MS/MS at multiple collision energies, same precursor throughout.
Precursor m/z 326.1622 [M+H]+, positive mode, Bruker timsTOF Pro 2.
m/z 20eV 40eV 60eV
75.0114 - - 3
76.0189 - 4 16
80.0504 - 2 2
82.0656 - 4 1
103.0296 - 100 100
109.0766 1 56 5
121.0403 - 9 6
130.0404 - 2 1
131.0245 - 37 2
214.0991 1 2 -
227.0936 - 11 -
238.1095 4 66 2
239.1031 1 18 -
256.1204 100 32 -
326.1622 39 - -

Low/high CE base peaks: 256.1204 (C13H14N5O+) / 103.0296 (C6H3N2+).
Dominant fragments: 256.1204 C13H14N5O+; 238.1095 C13H12N5+; 227.0936 C12H11N4O+; 131.0245 C7H3N2O+; 109.0766 C6H9N2+; 103.0296 C6H3N2+; 76.0189 C5H2N+. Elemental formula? C17H19N5O2. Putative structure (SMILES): CC(C)c1nc(C2CCCN(C(=O)c3ccc(C#N)cn3)C2)no1.
